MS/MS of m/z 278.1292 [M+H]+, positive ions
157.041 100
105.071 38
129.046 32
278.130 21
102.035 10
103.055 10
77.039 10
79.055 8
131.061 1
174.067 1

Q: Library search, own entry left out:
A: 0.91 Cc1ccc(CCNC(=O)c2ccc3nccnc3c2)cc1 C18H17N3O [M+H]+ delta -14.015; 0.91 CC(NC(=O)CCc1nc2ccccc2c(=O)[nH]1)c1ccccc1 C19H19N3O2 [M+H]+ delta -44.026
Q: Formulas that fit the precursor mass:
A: C17H15N3O (+1.5 ppm), C9H16F5N3O (+2.1 ppm), C9H19N5O3S (+3.8 ppm); 18 CHNOPSFCl formulas within 10 ppm
Q: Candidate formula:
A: C17H15N3O
Q: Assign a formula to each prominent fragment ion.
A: 157.041 C9H5N2O+, 129.046 C8H5N2+, 105.071 C8H9+
Q: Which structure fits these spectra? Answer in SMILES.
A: O=C(NCCc1ccccc1)c1ccc2nccnc2c1
Q: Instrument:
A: Bruker timsTOF Pro 2
Q: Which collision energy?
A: stepped 20/40/60 eV
Q: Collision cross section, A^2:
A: 164.0
